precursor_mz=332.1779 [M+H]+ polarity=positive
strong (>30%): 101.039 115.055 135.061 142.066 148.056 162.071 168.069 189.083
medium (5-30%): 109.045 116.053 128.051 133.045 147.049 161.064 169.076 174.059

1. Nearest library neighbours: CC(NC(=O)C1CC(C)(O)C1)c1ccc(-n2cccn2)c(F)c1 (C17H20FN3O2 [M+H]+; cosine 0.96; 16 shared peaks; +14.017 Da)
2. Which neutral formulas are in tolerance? C12H28Cl2FN5 (+0.1 ppm), C19H26NO2P (+1.5 ppm), C18H22FN3O2 (+3.1 ppm), C10H21N9O4 (-3.1 ppm), C15H26ClF4N (+4.9 ppm); 36 CHNOPSFCl formulas within 10 ppm
3. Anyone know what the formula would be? C18H22FN3O2
4. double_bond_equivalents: 9
5. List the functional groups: amide, methoxy, benzene ring, pyrazole, aryl fluoride
6. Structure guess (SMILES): COCC1(CC(=O)NC(C)c2ccc(-n3cccn3)c(F)c2)CC1
7. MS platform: Bruker timsTOF Pro 2
8. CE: 60 eV
9. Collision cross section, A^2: 185.0
